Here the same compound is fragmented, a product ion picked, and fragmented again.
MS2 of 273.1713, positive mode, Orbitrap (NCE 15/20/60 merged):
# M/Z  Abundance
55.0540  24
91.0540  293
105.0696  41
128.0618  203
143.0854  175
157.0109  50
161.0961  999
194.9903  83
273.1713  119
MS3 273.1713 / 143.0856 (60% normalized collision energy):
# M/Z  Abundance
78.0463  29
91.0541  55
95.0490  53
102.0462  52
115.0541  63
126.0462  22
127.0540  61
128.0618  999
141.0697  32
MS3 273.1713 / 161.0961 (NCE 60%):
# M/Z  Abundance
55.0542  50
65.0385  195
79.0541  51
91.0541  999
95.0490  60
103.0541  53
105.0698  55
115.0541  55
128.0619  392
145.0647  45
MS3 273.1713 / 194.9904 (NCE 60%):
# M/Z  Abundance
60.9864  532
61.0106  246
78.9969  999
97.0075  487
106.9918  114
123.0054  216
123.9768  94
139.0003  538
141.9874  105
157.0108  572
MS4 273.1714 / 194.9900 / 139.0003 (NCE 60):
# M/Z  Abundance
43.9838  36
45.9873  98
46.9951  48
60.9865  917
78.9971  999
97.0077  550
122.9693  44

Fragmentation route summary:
C15H21N4O+, minus C4H10N4O gives C11H11+
C15H21N4O+, minus C4H8N4 gives C11H13O+
{"adduct": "[M+H]+", "formula": "C15H20N4O", "smiles": "CN(Cc1ncn[nH]1)C(=O)c1ccccc1C(C)(C)C"}
